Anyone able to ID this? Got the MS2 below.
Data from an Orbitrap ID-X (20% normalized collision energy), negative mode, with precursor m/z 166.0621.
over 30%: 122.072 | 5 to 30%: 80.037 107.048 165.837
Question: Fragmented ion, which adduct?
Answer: [M-H]-
Question: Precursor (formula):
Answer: C7H8N3O2-
Question: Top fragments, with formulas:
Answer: 122.072 C6H8N3-, 107.048 C5H5N3-, 80.037 C4H4N2-
Question: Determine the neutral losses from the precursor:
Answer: CO2 (carbon dioxide) to 122.072
Question: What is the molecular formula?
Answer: C7H9N3O2
Question: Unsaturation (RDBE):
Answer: 5
Question: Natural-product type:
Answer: Alkaloids; Histidine alkaloids
Question: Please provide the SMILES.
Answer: [nH]1cnc2c1CNC(C(=O)O)C2
Question: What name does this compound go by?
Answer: Spinacine
Question: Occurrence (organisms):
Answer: Panax ginseng
